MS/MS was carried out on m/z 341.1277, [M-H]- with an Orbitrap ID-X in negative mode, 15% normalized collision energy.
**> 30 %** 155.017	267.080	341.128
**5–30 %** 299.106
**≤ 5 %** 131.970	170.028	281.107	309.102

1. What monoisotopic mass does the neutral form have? 342.1362
2. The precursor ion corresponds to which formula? C14H21N4O4S-
3. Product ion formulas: 309.102 C13H17N4O3S-; 155.017 C7H7O2S-
4. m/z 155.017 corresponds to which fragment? C7H7O2S-
5. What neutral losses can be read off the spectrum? CH4O (methanol) to 309.102
6. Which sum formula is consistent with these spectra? C14H22N4O4S
7. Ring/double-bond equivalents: 6
8. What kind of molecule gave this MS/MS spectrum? Carboxylic acids and derivatives / Amino acids, peptides, and analogues
9. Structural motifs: ester; methoxy; sulfonamide; guanidine; benzene ring
10. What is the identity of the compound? Tame
11. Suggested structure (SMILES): COC(=O)C(CCCN=C(N)N)NS(=O)(=O)c1ccc(C)cc1
